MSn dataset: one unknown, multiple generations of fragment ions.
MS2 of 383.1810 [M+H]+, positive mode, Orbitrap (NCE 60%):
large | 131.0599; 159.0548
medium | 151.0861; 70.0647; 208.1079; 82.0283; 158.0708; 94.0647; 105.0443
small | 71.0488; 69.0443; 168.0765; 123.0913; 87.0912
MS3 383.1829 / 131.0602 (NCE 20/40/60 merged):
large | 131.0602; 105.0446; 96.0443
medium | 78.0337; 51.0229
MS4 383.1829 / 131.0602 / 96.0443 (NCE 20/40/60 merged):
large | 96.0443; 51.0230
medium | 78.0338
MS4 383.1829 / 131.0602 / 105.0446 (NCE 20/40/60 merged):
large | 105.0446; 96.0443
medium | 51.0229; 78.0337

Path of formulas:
C19H23N6O3+, minus C11H16N4O3 gives C8H7N2+, minus C2H2 gives C6H5N2+
Formula	C19H22N6O3
Smiles	Cn1c(N2CCC(NC(=O)Cc3cn4ccccc4n3)C2)cc(=O)n(C)c1=O
